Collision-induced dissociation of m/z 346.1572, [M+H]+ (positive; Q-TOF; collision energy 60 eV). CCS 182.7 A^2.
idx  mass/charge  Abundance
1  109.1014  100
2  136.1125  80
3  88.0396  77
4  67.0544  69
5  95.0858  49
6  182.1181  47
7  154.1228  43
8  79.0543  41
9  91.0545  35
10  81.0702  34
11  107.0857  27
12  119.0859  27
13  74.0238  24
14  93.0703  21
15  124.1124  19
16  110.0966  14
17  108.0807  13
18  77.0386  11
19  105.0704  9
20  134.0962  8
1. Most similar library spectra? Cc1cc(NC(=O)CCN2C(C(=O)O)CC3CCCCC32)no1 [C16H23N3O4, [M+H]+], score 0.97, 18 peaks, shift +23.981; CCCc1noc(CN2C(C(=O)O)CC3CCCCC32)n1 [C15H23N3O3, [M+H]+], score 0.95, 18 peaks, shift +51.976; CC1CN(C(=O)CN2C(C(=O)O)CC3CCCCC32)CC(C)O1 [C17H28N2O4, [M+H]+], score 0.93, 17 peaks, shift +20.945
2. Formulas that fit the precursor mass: C18H20FN3O3 (+3.1 ppm), C15H25Cl2N5 (+3.5 ppm), C11H23N9S2 (-5.4 ppm), C21H19N3O2 (+6.4 ppm); 58 CHNOPSFCl formulas within 10 ppm
3. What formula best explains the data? C18H20FN3O3
4. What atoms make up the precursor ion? C18H21FN3O3+
5. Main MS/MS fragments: 136.1125 C9H14N+, 109.1014 C8H13+, 95.0858 C7H11+, 88.0396 C3H6NO2+, 67.0544 C5H7+
6. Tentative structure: O=C(O)C1CC2CCCCC2N1Cc1nc(-c2ccc(F)cc2)no1
